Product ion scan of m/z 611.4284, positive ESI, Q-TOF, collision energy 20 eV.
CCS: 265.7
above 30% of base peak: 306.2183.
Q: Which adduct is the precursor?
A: [2M+H]+
Q: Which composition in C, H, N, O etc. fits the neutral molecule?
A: C17H27N3O2
Q: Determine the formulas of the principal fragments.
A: 306.2183 C17H28N3O2+
Q: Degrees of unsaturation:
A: 6
